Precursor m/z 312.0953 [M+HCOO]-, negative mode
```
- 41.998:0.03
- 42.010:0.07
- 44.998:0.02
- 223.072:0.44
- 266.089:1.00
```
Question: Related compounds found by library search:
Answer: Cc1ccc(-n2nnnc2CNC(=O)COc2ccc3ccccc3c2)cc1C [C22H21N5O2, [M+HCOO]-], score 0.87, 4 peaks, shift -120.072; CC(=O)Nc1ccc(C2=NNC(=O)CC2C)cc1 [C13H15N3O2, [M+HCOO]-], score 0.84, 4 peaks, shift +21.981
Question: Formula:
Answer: C10H13N5O4
Question: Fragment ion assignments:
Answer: 266.089 C10H12N5O4-, 223.072 C10H11N2O4-, 42.010 N3-
Question: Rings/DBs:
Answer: 7
Question: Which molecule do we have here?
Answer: zidovudine [azt]
Question: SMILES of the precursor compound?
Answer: c1(=O)[nH]c(=O)c(C)cn1C1CC(N=[N+]=[N-])C(CO)O1
Question: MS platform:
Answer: Orbitrap ID-X
Question: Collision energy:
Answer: NCE 15%
